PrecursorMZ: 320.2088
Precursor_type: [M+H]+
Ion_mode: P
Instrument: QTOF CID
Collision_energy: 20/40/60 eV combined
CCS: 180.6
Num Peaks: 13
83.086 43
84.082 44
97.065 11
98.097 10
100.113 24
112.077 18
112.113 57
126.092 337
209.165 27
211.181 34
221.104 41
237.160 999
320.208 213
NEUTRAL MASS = 319.2008
PRECURSOR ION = C16H26N5O2+
DIAGNOSTIC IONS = 84.082 = tetrahydropyridinium (piperidine type)
FORMULA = C16H25N5O2
SMILES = CC1CCN(C(=O)C2CCCN(C(=O)Nc3cn[nH]c3)C2)CC1
